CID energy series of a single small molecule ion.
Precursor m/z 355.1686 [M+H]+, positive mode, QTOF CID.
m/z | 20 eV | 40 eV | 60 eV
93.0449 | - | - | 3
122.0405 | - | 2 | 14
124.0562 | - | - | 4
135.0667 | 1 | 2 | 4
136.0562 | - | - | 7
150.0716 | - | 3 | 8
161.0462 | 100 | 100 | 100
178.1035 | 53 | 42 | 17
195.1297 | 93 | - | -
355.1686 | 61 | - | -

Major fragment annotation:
195.1297 C11H16FN2+, 178.1035 C11H13FN+, 161.0462 C7H5N4O+, 122.0405 C7H5FN+
Provide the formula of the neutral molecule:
C18H19FN6O
Name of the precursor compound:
1-[1-(2-fluorophenyl)piperidin-3-yl]-3-{[1,2,4]triazolo[1,5-a]pyridin-2-yl}urea
Top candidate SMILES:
n12ccccc1nc(NC(=O)NC1CCCN(c3ccccc3F)C1)n2
